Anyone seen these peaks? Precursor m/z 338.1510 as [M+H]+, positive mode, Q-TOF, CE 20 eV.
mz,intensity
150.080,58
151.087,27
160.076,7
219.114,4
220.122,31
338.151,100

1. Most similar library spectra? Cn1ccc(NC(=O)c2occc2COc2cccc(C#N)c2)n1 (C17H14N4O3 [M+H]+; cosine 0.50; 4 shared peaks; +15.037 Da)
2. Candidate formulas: C12H19N9OS (+1.2 ppm), C9H20FN9O2S (-2.2 ppm), C19H19N3O3 (+3.2 ppm), C11H20F5N3O3 (+3.7 ppm); 48 CHNOPSFCl formulas within 10 ppm
3. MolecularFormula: C19H19N3O3
4. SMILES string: CC1CN(C(=O)C(C)(C)Oc2ccc(C#N)cc2)c2cccnc2O1
